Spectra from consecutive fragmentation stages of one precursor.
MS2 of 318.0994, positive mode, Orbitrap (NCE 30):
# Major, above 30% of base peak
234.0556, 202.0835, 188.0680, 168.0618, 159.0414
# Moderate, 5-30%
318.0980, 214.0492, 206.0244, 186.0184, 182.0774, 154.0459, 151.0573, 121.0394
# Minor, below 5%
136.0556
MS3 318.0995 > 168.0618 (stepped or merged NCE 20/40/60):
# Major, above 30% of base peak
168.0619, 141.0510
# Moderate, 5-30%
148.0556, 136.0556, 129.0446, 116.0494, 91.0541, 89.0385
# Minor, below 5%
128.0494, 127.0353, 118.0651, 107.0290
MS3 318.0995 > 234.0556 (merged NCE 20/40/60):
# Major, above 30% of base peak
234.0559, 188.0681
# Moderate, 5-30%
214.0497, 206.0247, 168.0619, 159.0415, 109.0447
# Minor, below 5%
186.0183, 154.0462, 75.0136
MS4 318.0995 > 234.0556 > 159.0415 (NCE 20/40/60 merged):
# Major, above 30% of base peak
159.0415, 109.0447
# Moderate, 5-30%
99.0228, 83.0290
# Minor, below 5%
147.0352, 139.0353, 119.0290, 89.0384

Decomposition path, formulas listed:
C12H15F3N5S+ -(C3H7FN4S)-> C9H8F2N+
C12H15F3N5S+ -(C2H4N4)-> C10H11F3NS+ -(C2H5NS)-> C8H6F3+
Adduct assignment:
[M+H]+
Which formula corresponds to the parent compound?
C12H14F3N5S
Putative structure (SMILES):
Cn1nnnc1SCCNCc1ccccc1C(F)(F)F
